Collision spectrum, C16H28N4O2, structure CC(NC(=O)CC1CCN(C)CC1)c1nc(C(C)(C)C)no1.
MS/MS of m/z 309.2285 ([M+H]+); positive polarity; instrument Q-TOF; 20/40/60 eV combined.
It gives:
81.058 2,
83.050 5,
94.066 4,
96.081 59,
112.112 3,
140.107 72,
211.144 3,
309.229 100
CCS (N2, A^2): 177.9
